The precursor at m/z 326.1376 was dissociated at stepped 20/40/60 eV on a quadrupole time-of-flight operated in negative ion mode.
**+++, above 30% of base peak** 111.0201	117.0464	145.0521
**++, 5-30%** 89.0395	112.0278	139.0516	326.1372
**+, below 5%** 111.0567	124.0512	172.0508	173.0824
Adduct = [M-H]-
Formula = C15H17N7O2
Groups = amide; benzene ring
Smiles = Cc1noc(C(C)NC(=O)C(C)n2nnc(-c3ccccc3)n2)n1
